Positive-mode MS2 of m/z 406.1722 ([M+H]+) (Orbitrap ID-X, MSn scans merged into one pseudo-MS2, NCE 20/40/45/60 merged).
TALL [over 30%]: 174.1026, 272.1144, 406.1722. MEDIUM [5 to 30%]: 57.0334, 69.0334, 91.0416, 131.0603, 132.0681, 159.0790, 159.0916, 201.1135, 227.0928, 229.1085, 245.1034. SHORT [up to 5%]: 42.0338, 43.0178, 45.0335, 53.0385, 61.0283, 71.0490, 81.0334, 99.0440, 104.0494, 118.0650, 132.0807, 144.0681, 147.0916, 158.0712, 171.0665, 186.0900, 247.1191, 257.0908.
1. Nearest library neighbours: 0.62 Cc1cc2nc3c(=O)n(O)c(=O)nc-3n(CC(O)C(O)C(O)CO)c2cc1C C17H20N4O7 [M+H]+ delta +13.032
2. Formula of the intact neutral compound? C18H23N5O6
3. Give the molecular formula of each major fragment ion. 272.1144 C13H14N5O2+; 245.1034 C12H13N4O2+; 229.1085 C12H13N4O+; 69.0334 C4H5O+; 57.0334 C3H5O+
4. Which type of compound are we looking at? Organoheterocyclic compounds / Pteridines and derivatives
5. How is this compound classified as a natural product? Alkaloids; Pseudoalkaloids; pteridine alkaloids
6. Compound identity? Roseoflavin
7. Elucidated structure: Cc1cc2nc3c(=O)[nH]c(=O)nc-3n(CC(O)C(O)C(O)CO)c2cc1N(C)C
8. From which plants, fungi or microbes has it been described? Streptomyces coelicolor, Streptomyces albidoflavus
